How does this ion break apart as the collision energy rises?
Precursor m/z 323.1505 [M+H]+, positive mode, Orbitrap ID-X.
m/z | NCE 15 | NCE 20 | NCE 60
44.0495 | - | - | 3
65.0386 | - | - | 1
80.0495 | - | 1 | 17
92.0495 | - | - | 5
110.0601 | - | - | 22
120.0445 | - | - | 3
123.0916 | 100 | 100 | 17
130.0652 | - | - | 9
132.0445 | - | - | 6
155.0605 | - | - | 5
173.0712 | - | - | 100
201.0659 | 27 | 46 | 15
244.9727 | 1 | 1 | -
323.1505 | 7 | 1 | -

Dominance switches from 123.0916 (C7H11N2+) to 173.0712 (C10H9N2O+) across the collision energy range.
- Label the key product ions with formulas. 201.0659 C11H9N2O2+; 173.0712 C10H9N2O+; 123.0916 C7H11N2+; 80.0495 C5H6N+
- Give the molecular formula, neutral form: C18H18N4O2
- Proposed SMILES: n1ccccc1CN(C)C(=O)CCc1nc2ccccc2c(=O)[nH]1
